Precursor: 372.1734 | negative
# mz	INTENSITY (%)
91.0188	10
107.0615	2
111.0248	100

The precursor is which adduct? [M-H]-
Monoisotopic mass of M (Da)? 373.1802
Which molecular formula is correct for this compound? C20H24FN3O3
Proposed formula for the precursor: C20H23FN3O3-
Resolved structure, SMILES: CC1Cc2c(C(=O)N3CCC(Oc4cccc(F)c4)CC3)n[nH]c2C(C)O1
Instrument: Bruker timsTOF Pro 2
Energy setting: 60 eV
CCS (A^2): 212.7
